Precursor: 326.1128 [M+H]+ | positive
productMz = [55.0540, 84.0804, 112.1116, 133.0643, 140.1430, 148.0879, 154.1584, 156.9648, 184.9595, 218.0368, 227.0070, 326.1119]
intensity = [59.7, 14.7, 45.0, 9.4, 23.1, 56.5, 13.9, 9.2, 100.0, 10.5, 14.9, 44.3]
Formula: C17H15N3O4
Rdbe: 12
Groups: ester; amide; benzene ring; furan; pyrazole
Smiles: CCOC(=O)c1cnn(-c2ccccc2)c1NC(=O)c1ccco1
Name: ethyl 5-(2-furoylamino)-1-phenyl-1H-pyrazole-4-carboxylate
Instrument: Orbitrap ID-X
Collision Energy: 45% (normalized)
